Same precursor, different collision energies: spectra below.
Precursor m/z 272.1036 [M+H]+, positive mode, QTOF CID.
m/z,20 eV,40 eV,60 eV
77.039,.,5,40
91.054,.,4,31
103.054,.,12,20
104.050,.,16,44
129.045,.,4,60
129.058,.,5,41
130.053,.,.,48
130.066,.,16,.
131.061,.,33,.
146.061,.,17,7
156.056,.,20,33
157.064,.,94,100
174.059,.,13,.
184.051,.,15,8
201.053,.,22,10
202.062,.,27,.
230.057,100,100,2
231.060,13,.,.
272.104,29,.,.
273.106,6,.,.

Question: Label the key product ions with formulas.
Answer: 230.057 C11H8N3O3+, 202.062 C10H8N3O2+, 184.051 C10H6N3O+, 156.056 C9H6N3+
Question: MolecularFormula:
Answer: C14H13N3O3
Question: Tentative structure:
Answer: CC(C)n1ncc2c(C(=O)O)cc(-c3ccco3)nc21
